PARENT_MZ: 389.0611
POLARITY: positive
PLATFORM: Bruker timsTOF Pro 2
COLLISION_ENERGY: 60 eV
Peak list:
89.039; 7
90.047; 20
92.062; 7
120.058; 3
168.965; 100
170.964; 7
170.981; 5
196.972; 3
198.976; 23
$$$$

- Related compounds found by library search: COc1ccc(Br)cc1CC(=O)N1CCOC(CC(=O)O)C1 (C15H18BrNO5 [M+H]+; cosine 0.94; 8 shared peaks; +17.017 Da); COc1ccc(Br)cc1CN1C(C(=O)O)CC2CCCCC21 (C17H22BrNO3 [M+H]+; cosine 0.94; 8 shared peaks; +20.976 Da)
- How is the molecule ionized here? [M+H]+
- Anyone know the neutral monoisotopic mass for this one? 388.0535
- Neutral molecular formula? C17H17BrN4O2
- Fragment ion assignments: 198.976 C8H8BrO+, 168.965 C7H6Br+, 92.062 C7H8+, 90.047 C7H6+, 89.039 C7H5+
- What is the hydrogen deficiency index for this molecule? 11
- What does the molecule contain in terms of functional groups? methoxy, tertiary amine, benzene ring, pyridine, aryl bromide
- Assigned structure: COc1ccc(Br)cc1CN(C)Cc1nc(-c2ccccn2)no1
